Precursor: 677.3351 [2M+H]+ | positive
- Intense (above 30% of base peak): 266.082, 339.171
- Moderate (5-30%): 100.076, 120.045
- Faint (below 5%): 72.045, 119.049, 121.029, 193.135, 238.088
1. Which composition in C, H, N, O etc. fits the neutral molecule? C20H22N2O3
2. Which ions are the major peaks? 339.171 C20H23N2O3+, 266.082 C16H12NO3+, 120.045 C7H6NO+, 119.049 C8H7O+, 100.076 C5H10NO+
3. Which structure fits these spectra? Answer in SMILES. C(C)N(CC)C(=O)c1ccc(NC(=O)C2Cc3ccccc3O2)cc1
4. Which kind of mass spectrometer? Bruker timsTOF Pro 2
5. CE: 60 eV
6. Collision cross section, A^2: 262.7
